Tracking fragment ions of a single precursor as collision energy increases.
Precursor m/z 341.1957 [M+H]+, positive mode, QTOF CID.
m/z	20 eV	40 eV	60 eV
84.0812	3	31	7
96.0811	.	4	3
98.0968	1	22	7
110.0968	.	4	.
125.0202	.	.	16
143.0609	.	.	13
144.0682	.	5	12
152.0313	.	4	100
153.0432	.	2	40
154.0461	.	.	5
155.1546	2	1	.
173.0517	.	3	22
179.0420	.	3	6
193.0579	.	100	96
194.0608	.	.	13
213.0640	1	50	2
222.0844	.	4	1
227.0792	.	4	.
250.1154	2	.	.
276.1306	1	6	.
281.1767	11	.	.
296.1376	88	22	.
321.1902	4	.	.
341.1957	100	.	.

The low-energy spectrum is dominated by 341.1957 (C17H24F3N4+), the high-energy spectrum by 152.0313 (C8H4F2N+).
Q: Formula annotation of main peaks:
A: 296.1376 C15H17F3N3+; 281.1767 C17H21N4+; 213.0640 C10H8F3N2+; 193.0579 C10H7F2N2+; 173.0517 C10H6FN2+; 152.0313 C8H4F2N+; 144.0682 C9H8N2+; 143.0609 C9H7N2+
Q: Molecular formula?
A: C17H23F3N4
Q: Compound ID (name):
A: 5-({2-[4-(dimethylamino)piperidin-1-yl]ethyl}amino)-2-(trifluoromethyl)benzonitrile
Q: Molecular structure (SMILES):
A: N#Cc1cc(NCCN2CCC(N(C)C)CC2)ccc1C(F)(F)F
